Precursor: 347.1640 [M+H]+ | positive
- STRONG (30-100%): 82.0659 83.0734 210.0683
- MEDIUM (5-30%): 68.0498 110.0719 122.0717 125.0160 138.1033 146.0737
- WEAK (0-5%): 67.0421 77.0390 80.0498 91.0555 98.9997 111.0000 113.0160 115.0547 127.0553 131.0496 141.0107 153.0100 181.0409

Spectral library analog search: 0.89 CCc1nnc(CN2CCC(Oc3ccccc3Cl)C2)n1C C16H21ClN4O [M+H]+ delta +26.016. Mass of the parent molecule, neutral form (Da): 346.1560. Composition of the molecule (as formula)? C18H23ClN4O. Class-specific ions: 125.0160 = chlorobenzyl; 77.0390 = phenyl. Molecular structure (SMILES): Cn1c(CN2CCC(Oc3ccccc3Cl)C2)nnc1C1CCC1. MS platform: Bruker timsTOF Pro 2. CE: 60 eV. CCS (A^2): 182.5.
